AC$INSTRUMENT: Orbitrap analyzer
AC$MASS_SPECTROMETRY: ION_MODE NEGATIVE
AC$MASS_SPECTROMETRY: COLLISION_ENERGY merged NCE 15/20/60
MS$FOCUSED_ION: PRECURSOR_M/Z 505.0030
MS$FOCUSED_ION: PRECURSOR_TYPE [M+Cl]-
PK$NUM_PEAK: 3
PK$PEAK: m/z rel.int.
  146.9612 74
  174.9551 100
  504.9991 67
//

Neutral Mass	470.0333
Formula	C19H23BrN2O3S2
Groups	amide; sulfonamide; benzene ring; piperidine; thiophene; aryl bromide
Smiles	c1ccc(C)c(CNC(=O)C2(C)CCN(S(=O)(=O)c3ccc(Br)s3)CC2)c1
Name	1-[(5-BROMOTHIOPHEN-2-YL)SULFONYL]-4-METHYL-N-[(2-METHYLPHENYL)METHYL]PIPERIDINE-4-CARBOXAMIDE
